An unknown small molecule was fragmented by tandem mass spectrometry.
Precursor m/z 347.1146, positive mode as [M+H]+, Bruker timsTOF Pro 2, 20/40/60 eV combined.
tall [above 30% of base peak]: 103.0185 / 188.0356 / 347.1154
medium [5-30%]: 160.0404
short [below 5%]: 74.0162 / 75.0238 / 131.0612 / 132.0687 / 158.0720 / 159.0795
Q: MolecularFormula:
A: C19H14N4O3
Q: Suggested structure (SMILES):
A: CN1C(=O)c2ccc(C(=O)N3CCn4c3nc3ccccc34)cc2C1=O
